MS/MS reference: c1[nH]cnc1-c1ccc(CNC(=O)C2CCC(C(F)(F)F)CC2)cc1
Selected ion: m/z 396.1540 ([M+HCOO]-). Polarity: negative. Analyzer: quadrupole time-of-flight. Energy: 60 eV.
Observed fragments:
M/Z	154.067	194.075	194.080
Relative	11	59	100
ion	C11H8N-	-	C8H11F3NO-
